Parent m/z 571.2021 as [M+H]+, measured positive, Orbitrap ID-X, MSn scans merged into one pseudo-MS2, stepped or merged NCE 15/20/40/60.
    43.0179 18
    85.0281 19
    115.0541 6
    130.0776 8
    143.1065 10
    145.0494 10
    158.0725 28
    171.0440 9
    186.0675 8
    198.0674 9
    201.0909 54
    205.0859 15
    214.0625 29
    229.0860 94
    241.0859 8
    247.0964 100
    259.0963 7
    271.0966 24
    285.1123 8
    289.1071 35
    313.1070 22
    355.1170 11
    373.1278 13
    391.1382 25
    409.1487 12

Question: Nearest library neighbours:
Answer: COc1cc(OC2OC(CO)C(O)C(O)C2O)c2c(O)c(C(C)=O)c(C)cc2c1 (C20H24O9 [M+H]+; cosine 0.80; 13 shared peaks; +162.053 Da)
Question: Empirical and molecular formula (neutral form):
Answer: C26H34O14
Question: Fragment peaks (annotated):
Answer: 247.0964 C14H15O4+, 229.0860 C14H13O3+, 201.0909 C13H13O2+
Question: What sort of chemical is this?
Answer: Organooxygen compounds
Question: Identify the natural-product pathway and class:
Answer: Polyketides / Naphthalenes
Question: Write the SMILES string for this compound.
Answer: COc1cc(OC2OC(COC3OC(CO)C(O)C(O)C3O)C(O)C(O)C2O)c2c(O)c(C(C)=O)c(C)cc2c1
Question: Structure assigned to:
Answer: Torachrysone gentiobioside
Question: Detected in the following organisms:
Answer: Senna tora
